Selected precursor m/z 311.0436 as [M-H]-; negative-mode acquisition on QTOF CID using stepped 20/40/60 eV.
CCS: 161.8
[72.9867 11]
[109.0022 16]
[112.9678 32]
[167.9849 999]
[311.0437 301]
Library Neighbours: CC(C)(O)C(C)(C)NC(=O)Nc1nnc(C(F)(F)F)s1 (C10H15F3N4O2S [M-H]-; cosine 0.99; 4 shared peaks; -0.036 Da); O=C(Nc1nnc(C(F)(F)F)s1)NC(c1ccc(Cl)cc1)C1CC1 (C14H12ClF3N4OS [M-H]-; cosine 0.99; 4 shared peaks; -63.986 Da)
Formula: C9H11F3N4O3S
Smiles: O=C(Nc1nnc(C(F)(F)F)s1)NC1(CO)CCOC1
